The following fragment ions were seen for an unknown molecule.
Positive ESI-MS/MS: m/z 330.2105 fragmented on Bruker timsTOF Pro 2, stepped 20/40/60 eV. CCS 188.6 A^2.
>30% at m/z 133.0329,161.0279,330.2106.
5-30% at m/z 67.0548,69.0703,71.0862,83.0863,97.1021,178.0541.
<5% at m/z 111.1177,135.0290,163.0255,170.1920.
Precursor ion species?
[M+H]+
MONOISOTOPIC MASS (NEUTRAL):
329.2025
Formula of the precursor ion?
C17H32NO3S+
Peak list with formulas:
161.0279 C6H9O3S+; 133.0329 C5H9O2S+; 97.1021 C7H13+
Write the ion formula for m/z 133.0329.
C5H9O2S+
Neutral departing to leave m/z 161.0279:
C11H23N
Deduce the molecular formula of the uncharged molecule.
C17H31NO3S
IHD?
3
Structural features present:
amide
Structural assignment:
CCC(C)(C)C1CCC(NC(=O)C2CCS(=O)(=O)CC2)CC1
